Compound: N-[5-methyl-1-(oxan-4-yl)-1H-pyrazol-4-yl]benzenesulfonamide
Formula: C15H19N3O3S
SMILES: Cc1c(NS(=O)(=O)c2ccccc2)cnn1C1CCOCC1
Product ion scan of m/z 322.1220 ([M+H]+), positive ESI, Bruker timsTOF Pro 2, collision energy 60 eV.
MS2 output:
strong (>30%): 96.0566 [C4H6N3+] 97.0116 [C5H5S+] 125.0066 [C6H5OS+]
medium (5-30%): 70.0543 77.0391 [C6H5+] 79.0532 [C6H7+] 81.0321 81.0457 [C4H5N2+] 82.0531 [C4H6N2+] 82.0662 83.0617 [C4H7N2+] 85.0650 [C5H9O+] 105.0468 108.0566 [C5H6N3+] 110.0719 [C5H8N3+] 123.0799 134.0722 [C7H8N3+] 136.0872 [C7H10N3+]
weak (<5%): 131.0626
